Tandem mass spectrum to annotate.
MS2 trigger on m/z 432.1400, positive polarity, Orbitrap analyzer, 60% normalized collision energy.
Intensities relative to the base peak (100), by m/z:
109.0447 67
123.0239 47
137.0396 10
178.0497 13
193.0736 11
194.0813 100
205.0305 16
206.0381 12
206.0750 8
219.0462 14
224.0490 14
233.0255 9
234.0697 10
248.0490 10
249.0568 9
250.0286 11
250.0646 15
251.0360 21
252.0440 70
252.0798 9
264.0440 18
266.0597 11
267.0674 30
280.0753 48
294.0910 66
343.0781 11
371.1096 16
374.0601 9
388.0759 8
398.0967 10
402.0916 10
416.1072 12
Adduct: [M+H]+
Neutral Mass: 431.1315
Precursor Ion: C21H23FN3O4S+
Fragments: 416.1072 C20H19FN3O4S+; 294.0910 C13H16N3O3S+; 280.0753 C12H14N3O3S+; 266.0597 C11H12N3O3S+; 264.0440 C11H10N3O3S+; 250.0646 C11H12N3O2S+; 123.0239 C7H4FO+; 109.0447 C7H6F+
Diagnostic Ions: 109.0447 = fluorobenzyl
Formula: C21H22FN3O4S
Rdbe: 12
Groups: ketone, methoxy, thioether, benzene ring, aryl fluoride
Smiles: CCn1c(SCC(=O)c2ccc(F)cc2)nnc1-c1cc(OC)c(OC)c(OC)c1
